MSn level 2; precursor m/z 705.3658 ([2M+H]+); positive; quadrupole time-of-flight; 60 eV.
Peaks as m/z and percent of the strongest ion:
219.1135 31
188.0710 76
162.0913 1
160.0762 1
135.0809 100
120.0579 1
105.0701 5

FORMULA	C21H24N2O3
FRAGMENTS	219.1135 C12H15N2O2+; 188.0710 C11H10NO2+; 135.0809 C9H11O+; 105.0701 C8H9+
GROUPS	amide, lactam, methoxy, benzene ring
SMILES	COc1ccccc1C(C)N(C)C(=O)c1cccc(N2CCCC2=O)c1
